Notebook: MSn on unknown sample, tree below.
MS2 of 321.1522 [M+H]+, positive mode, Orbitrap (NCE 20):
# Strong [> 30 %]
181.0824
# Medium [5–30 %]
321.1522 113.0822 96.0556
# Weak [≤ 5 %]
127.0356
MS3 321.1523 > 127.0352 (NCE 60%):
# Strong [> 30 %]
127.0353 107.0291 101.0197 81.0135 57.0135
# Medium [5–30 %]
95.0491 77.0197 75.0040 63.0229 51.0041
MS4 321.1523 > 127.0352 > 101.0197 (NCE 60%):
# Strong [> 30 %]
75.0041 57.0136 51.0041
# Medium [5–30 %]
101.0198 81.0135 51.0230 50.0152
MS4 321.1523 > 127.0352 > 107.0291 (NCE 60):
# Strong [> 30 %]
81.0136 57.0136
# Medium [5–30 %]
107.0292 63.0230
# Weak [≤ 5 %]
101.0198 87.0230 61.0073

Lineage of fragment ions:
C16H19F2N4O+ -(C9H14N4O)-> C7H5F2+ -(C2H2)-> C5H3F2+
C16H19F2N4O+ -(C9H14N4O)-> C7H5F2+ -(FH)-> C7H4F+
1. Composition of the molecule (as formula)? C16H18F2N4O
2. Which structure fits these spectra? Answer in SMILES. C1CCC(C(=O)NC(C)c2ncn[nH]2)(c2ccc(F)cc2F)C1
